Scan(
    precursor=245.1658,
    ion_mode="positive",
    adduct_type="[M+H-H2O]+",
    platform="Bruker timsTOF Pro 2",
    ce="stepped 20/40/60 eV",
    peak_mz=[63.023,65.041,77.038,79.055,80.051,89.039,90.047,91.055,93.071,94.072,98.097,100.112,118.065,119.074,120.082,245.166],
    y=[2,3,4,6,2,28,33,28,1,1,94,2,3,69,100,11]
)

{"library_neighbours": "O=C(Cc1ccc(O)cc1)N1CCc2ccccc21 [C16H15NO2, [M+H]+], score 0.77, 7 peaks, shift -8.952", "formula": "C15H22N2O2", "fragments": "120.082 C8H10N+; 119.074 C8H9N+; 98.097 C6H12N+; 91.055 C7H7+; 90.047 C7H6+; 89.039 C7H5+; 79.055 C6H7+; 77.038 C6H5+", "diagnostic_ions": "91.055 = benzyl/tropylium; 77.038 = phenyl", "rdbe": "6", "smiles": "O=C(CNc1cccc(CO)c1)N1CCCCCC1"}
